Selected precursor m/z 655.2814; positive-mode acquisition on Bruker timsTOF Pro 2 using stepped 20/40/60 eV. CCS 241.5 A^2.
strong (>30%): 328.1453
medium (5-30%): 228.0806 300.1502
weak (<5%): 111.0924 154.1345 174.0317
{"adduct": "[2M+H]+", "formula": "C13H21N5O3S", "precursor_ion": "C26H43N10O6S2+", "fragments": "154.1345 C8H16N3+", "smiles": "Cn1nccc1S(=O)(=O)N1CCCC(N2CCNCC2=O)C1"}
